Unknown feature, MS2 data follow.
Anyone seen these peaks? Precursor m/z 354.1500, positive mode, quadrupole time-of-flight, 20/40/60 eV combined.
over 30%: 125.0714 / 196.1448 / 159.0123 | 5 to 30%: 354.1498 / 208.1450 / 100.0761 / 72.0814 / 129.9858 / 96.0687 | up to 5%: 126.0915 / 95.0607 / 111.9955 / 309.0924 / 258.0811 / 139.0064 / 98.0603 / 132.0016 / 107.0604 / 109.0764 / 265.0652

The [M+H]+ assignment implies a neutral mass of 354.1500 - 1.0073 = 353.1427 Da.
Elemental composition C16H21ClFN5O (+2.4 ppm, RDBE 8), picked from 62 formulas within 10 ppm.
Peak-by-peak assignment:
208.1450 C11H18N3O+, loss of C5H4ClFN2
196.1448 C10H18N3O+, loss of C6H4ClFN2
159.0123 C6H5ClFN2+, loss of C10H17N3O
129.9858 C5H2ClFN+, loss of C11H20N4O
126.0915 C7H12NO+, loss of C9H10ClFN4
125.0714 C6H9N2O+, loss of C10H13ClFN3
100.0761 C5H10NO+, loss of C11H12ClFN4; methylene-morpholinium
95.0607 C5H7N2+, loss of C11H15ClFN3O
72.0814 C4H10N+, loss of C12H12ClFN4O
Portions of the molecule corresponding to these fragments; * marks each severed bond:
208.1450 *CC1OCCN(CC)C1c1ccnn1C
196.1448 *C1OCCN(CC)C1c1ccnn1C
159.0123 *CNc1ncc(Cl)cc1F
129.9858 *c1ncc(Cl)cc1F
Structure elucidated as CCN1CCOC(CNc2ncc(Cl)cc2F)C1c1ccnn1C; its formula is C16H21ClFN5O.
